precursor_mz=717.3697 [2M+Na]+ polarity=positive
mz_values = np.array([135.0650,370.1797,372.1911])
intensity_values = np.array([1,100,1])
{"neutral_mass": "347.1897", "formula": "C20H26FNO3", "instrument": "Bruker timsTOF Pro 2", "collision_energy": "60 eV", "ccs": "272.1"}
